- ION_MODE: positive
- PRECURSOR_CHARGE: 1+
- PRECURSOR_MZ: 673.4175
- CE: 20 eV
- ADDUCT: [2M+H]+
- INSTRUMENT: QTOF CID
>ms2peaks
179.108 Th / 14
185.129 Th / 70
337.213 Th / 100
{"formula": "C18H28N2O4", "precursor_ion": "C36H57N4O8+", "smiles": "COc1cc(C)c(C(C)NC(=O)NC2CCC(O)CC2)cc1OC", "name": "3-[1-(4,5-dimethoxy-2-methylphenyl)ethyl]-1-[(1r,4r)-4-hydroxycyclohexyl]urea"}
